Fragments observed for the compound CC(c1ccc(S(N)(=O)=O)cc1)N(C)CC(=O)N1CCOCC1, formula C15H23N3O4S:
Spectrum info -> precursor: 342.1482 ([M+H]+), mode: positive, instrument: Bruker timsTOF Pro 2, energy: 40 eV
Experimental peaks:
184.043 / 84; 167.017 / 6; 159.114 / 24; 121.065 / 41; 120.081 / 100; 105.070 / 17; 104.062 / 12; 103.055 / 26; 93.070 / 8; 88.077 / 76
79.981 / 6; 77.039 / 8
CCS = 178.6
